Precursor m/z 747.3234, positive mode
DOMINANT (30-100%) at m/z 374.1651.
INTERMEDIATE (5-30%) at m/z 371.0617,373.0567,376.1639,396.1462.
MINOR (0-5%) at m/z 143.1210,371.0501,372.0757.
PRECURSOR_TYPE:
[2M+H]+
MolecularFormula:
C18H23N5O2S
Ion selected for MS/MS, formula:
C36H47N10O4S2+
Which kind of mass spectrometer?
Bruker timsTOF Pro 2
Collision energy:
20 eV
Collision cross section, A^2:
262.1
